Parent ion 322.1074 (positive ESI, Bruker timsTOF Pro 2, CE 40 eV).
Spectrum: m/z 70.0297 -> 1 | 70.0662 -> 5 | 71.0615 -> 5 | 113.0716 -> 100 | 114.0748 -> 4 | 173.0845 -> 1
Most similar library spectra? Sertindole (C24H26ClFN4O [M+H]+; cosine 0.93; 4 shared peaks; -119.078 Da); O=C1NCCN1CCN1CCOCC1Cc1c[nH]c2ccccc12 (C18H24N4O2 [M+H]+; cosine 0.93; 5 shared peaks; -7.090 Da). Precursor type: [M+H]+. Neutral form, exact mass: 321.0993. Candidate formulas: C9H13F2N7O4 (+1.3 ppm), C14H16ClN5O2 (+2.7 ppm), C17H20FNS2 (-6.2 ppm), C15H11N7O2 (+8.4 ppm); 63 CHNOPSFCl formulas within 10 ppm. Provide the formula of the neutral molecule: C14H16ClN5O2. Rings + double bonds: 9. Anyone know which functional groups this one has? methoxy, urea, benzene ring, aryl chloride. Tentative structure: COc1ccc(-c2cn(CCN3CCNC3=O)nn2)c(Cl)c1.
